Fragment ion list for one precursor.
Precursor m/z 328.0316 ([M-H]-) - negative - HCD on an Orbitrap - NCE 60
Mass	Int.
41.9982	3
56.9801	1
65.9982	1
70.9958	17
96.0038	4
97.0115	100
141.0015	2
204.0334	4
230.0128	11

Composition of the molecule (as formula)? C16H12ClN3OS
Propose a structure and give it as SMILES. c1cc(C)c(C(=O)Nc2cnc(-c3ccc(Cl)cc3)nc2)s1
